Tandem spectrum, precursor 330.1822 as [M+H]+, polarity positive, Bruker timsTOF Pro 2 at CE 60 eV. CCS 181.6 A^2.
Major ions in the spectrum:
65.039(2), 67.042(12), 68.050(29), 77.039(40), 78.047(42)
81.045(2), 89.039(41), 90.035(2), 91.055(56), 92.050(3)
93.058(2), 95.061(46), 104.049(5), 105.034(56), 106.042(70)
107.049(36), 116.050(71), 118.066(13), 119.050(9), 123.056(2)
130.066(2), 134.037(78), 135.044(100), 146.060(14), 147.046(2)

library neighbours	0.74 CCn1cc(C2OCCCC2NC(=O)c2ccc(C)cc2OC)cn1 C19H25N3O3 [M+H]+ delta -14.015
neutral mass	329.1739
formula	C18H23N3O3
fragments	135.044 C8H7O2+, 116.050 C8H6N+, 105.034 C7H5O+, 95.061 C5H7N2+, 91.055 C7H7+, 89.039 C7H5+, 78.047 C6H6+, 77.039 C6H5+
smiles	c1cc(C)cc(C(=O)NCC(C)C)c1OCc1nc(C2CC2)no1
